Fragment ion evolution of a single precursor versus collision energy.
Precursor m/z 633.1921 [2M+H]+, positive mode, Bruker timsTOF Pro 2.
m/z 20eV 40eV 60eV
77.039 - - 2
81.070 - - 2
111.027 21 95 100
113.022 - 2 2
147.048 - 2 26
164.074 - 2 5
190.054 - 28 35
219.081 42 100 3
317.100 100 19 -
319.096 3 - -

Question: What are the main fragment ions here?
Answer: 190.054 C7H12NO3S+, 147.048 C6H11O2S+, 111.027 C6H7S+
Question: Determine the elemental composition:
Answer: C13H20N2O3S2
Question: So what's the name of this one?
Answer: 1-[(1,1-dioxo-1lambda6-thian-4-yl)methyl]-3-[(3-methylthiophen-2-yl)methyl]urea
Question: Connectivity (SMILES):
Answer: Cc1ccsc1CNC(=O)NCC1CCS(=O)(=O)CC1
